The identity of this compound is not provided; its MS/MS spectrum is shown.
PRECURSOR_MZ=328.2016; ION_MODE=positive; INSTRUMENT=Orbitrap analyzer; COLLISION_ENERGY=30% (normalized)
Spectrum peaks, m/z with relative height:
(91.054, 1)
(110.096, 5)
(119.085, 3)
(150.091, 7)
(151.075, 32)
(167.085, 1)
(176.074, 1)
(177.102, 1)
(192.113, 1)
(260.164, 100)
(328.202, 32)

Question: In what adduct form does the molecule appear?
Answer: [M+H]+
Question: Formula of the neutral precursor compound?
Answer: C19H25N3O2
Question: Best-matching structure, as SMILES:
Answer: COc1cc(CN2C3CCC2CC(n2cccn2)C3)cc(OC)c1
